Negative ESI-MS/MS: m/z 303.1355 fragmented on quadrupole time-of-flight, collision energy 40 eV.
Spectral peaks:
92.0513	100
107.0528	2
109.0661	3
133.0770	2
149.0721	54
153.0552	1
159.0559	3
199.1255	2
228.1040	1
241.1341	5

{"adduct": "[M-H]-", "formula": "C16H20N2O4", "groups": "carboxylic acid; amide; benzene ring", "name": "1-({[2-(methylcarbamoyl)phenyl]carbamoyl}methyl)cyclopentane-1-carboxylic acid", "smiles": "CNC(=O)c1ccccc1NC(=O)CC1(C(=O)O)CCCC1"}
